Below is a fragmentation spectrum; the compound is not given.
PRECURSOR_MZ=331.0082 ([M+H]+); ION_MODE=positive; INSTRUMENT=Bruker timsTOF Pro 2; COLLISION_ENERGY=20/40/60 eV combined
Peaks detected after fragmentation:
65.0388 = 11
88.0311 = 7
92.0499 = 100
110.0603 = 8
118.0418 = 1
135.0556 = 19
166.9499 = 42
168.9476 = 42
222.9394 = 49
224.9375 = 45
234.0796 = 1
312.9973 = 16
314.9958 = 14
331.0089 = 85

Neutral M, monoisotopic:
330.0004
Which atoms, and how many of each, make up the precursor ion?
C15H12BrN2O2+
Dominant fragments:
312.9973 C15H10BrN2O+, 222.9394 C9H4BrO2+, 166.9499 C7H4Br+, 135.0556 C7H7N2O+, 92.0499 C6H6N+
What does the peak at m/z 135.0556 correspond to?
C7H7N2O+
Losses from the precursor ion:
H2O (water) to 312.9973
Which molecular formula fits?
C15H11BrN2O2
Determine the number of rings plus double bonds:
11
Groups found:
amide, benzene ring, pyridine, furan, aryl bromide
Identify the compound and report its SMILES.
Cc1cccc(NC(=O)c2cc3cc(Br)ccc3o2)n1
